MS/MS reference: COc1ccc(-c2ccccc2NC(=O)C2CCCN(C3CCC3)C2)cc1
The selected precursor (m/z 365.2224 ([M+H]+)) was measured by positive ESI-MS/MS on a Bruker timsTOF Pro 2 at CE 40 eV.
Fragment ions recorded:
84.0816 77
98.0971 18
110.0971 36
112.0764 21
138.1283 78
166.1232 100
200.1077 22
212.1077 37
224.1076 11
238.1229 14
250.1237 9
264.1389 17
278.1450 12
282.1494 9
293.1654 33
